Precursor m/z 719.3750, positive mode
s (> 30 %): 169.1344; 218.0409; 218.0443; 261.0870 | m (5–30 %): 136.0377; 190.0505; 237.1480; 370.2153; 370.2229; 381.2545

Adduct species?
[2M+H]+
Exact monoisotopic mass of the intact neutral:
359.1845
Neutral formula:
C19H25N3O4
Peak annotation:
261.0870 C13H13N2O4+, 218.0443 C11H8NO4+, 190.0505 C10H8NO3+, 136.0377 C7H6NO2+
Putative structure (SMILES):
c1cc(C(=O)NC2CCCCC2)c(O)cc1NC(=O)C1CC(=O)N(C)C1
Name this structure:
N-[4-(cyclohexylcarbamoyl)-3-hydroxyphenyl]-1-methyl-5-oxopyrrolidine-3-carboxamide
MS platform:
Bruker timsTOF Pro 2
CE:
60 eV
Collision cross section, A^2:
265.0
